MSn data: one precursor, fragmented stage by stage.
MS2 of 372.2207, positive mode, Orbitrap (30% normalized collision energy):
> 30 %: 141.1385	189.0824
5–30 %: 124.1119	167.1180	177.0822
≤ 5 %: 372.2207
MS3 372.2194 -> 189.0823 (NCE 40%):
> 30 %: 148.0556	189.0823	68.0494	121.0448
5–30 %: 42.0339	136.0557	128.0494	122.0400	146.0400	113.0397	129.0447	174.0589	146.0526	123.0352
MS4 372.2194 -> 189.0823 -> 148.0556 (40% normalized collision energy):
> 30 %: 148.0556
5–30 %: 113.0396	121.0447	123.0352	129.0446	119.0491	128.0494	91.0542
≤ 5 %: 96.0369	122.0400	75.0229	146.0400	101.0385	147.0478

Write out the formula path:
C20H27FN5O+ -(C9H17N3O)-> C11H10FN2+ -(C2H3N)-> C9H7FN+
What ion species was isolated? [M+H]+. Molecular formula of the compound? C20H26FN5O. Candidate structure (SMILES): Cc1nn(-c2ccc(F)cc2)cc1CNC(=O)NC1CCN2CCCCC12.
